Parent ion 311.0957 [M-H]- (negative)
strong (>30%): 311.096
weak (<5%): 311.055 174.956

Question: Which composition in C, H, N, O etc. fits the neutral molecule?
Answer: C18H17ClN2O
Question: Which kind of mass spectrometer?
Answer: Orbitrap ID-X
Question: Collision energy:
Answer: NCE 20
